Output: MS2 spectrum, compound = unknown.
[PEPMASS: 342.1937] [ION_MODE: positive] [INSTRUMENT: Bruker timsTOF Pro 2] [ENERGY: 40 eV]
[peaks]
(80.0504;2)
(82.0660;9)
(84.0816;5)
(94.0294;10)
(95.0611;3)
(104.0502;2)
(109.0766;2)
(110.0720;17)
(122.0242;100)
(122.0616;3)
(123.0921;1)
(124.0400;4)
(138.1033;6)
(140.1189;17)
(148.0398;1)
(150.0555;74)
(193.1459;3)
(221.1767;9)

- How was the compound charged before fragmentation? [M+H]+
- Monoisotopic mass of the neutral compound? 341.1852
- Give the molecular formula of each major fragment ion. 150.0555 C8H8NO2+, 122.0242 C6H4NO2+, 110.0720 C5H8N3+, 94.0294 C5H4NO+, 82.0660 C5H8N+
- What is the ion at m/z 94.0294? C5H4NO+
- Diagnostic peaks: 84.0816 = tetrahydropyridinium (piperidine type)
- Provide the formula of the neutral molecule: C18H23N5O2
- Sum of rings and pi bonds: 10
- Translate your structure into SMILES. CCOc1ncccc1C(=O)N1CCC(N(C)c2cccnn2)CC1
- Which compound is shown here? N-[1-(2-ethoxypyridine-3-carbonyl)piperidin-4-yl]-N-methylpyridazin-3-amine
